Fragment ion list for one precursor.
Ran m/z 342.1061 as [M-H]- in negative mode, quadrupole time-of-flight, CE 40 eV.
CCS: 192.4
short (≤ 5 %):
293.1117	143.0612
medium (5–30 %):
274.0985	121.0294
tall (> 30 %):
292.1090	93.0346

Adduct [M-H]- -> M = 342.1061 + 1.0073 = 343.1134 Da
Formula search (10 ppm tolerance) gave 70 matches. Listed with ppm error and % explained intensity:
C18H15F2N3O2 +0.4 ppm, 100%
C8H13F4N9O2 +1.6 ppm, 100%
C15H16F3N3O3 -2.9 ppm, 100%
C16H20F2NO3P -4.4 ppm, 100%
Candidates C18H15F2N3O2 and C8H13F4N9O2 share identical fragment coverage; final call C18H15F2N3O2 (+0.4 ppm, RDBE 12).
Identify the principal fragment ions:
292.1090 C17H14N3O2-, loss of CF2
274.0985 C17H12N3O-, loss of CH2F2O
121.0294 C7H5O2-, loss of C11H9F2N3
93.0346 C6H5O-, loss of C12H9F2N3O
The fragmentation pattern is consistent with O=C(NCc1ccc(-n2cccn2)cc1)c1ccccc1OC(F)F, formula C18H15F2N3O2.
